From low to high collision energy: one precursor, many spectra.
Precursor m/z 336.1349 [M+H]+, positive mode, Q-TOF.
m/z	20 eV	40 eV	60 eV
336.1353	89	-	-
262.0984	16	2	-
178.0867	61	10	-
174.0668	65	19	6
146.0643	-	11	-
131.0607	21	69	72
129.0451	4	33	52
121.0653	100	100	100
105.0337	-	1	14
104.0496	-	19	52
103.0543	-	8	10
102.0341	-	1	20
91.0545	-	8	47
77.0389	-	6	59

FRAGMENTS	262.0984 C16H12N3O+; 178.0867 C10H12NO2+; 174.0668 C9H8N3O+; 131.0607 C8H7N2+; 129.0451 C8H5N2+; 121.0653 C8H9O+; 104.0496 C7H6N+; 103.0543 C8H7+
FORMULA	C19H17N3O3
SMILES	COC(=O)CC(NC(=O)c1cnc2ccccc2n1)c1ccccc1
